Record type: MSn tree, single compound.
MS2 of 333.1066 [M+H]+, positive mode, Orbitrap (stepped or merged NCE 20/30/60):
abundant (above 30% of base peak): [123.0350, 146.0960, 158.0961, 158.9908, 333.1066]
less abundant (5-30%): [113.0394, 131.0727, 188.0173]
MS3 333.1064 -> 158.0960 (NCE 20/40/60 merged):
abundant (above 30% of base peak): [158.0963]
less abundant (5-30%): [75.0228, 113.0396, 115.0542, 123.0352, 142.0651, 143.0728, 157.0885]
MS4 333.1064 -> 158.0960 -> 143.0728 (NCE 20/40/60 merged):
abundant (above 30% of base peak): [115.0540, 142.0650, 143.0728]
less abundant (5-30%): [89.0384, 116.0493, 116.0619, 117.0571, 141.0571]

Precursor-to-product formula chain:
C17H18FN2O2S+ -(C6H6FNO2S)-> C11H12N+ -(CH3)-> C10H9N+
Formula	C17H17FN2O2S
Smiles	Cc1cc2cc(CNS(=O)(=O)c3ccc(F)cc3)ccc2n1C
